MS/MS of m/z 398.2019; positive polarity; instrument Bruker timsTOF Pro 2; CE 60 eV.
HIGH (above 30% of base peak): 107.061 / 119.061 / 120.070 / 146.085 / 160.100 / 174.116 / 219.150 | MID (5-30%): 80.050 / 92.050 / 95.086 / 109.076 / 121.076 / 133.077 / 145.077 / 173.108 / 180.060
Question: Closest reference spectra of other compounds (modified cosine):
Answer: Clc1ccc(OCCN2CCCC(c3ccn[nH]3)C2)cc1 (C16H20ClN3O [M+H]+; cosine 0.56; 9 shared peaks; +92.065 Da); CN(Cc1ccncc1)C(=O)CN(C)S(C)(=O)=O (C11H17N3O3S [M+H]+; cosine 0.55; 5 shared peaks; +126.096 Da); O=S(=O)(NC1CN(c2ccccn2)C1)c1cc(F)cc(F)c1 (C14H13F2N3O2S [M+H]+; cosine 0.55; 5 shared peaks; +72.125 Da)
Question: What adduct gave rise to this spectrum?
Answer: [M+H]+
Question: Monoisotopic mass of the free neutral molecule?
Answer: 397.1936
Question: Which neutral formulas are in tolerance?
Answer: C20H32ClN3OS (-2.1 ppm), C21H27N5OS (+2.5 ppm), C13H31N7O3S2 (+4.1 ppm), C20H31NO5S (+5.9 ppm), C21H24FN5O2 (+8.1 ppm); 70 CHNOPSFCl formulas within 10 ppm
Question: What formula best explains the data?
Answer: C21H27N5OS
Question: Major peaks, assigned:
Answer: 219.150 C13H19N2O+, 174.116 C11H14N2+, 107.061 C6H7N2+
Question: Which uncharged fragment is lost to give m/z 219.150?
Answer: C8H9N3S
Question: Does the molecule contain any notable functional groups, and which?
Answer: alcohol; pyridine; piperidine; thiophene; pyrimidine
Question: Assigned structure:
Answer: c1(CNc2ncnc3sc(CC)cc23)ccc(N2CCCCC2CCO)nc1
